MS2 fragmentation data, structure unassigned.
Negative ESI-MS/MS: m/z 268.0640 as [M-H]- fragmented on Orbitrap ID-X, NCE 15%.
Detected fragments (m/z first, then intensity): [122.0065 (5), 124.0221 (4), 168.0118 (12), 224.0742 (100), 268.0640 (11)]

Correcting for [M-H]-, the parent compound comes out at 268.0640 + 1.0073 = 269.0713 Da.
Within 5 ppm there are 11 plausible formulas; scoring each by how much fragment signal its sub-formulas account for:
C7H16ClN5O2S -0.2 ppm, 3%
C13H16FNS2 +1.7 ppm, 8%
C10H17F2NOS2 -2.6 ppm, 3%
C12H15NO4S -3.4 ppm, 100%
C10H9F2N5O2 -4.3 ppm, 92%
Taking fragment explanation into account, C12H15NO4S ranks highest (-3.4 ppm; RDBE 6).
Interpretation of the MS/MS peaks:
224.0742 C11H14NO2S-, loss of carbon dioxide (CO2)
168.0118 C7H6NO2S-, loss of a Boc group, as isobutene + CO2 (C5H8O2)
124.0221 C6H6NS-, loss of C6H8O4
122.0065 C6H4NS-, loss of C6H10O4
Proposed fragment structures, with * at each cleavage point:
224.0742 *c1cc2c(s1)CCN2C(=O)OC(C)(C)C
168.0118 *N1CCc2sc(C(=O)O)cc21
124.0221 *c1cc2c(s1)CCN2*
122.0065 *c1cc2c(s1)CCN2*
Identified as c12sc(C(=O)O)cc1N(C(=O)OC(C)(C)C)CC2 (molecular formula C12H15NO4S).
